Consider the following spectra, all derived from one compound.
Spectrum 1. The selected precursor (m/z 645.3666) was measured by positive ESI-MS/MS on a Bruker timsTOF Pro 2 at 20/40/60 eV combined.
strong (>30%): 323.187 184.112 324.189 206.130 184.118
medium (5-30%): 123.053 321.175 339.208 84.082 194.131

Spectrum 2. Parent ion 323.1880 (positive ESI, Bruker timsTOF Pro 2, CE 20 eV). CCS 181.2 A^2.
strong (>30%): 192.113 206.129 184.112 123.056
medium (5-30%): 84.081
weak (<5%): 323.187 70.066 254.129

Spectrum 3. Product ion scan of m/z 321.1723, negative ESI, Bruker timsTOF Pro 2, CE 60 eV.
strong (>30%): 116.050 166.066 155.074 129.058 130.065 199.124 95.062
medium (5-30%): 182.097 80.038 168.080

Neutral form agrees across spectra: 322.1797 from 645.3666 as [2M+H]+; 322.1807 from 323.1880 as [M+H]+; 322.1796 from 321.1723 as [M-H]-.
Provide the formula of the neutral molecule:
C19H22N4O
Key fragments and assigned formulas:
from the [M-H]- precursor, 166.066 C12H8N-; 155.074 C11H9N-; 130.065 C9H8N-; 129.058 C9H7N-; 116.050 C8H6N-
Name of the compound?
2-[1-(3-ethyl-1H-pyrazole-5-carbonyl)piperidin-2-yl]-1H-indole
Tentative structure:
CCc1cc(C(=O)N2CCCCC2c2cc3ccccc3[nH]2)[nH]n1
